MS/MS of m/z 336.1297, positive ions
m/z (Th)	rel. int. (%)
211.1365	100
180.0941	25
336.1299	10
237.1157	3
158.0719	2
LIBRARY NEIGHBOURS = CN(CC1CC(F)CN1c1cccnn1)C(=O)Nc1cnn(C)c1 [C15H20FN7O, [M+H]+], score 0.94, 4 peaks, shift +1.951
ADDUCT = [M+H]+
FORMULA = C15H18FN5OS
FRAGMENTS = 237.1157 C11H14FN4O+, 211.1365 C10H16FN4+, 180.0941 C9H11FN3+
RDBE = 9
GROUPS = urea, pyrrolidine, thiophene
SMILES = CN(CC1CC(F)CN1c1cccnn1)C(=O)Nc1ccsc1
NAME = 3-{[(2S,4S)-4-fluoro-1-(pyridazin-3-yl)pyrrolidin-2-yl]methyl}-3-methyl-1-(thiophen-3-yl)urea
INSTRUMENT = Bruker timsTOF Pro 2
COLLISION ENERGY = 20 eV
CCS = 176.9
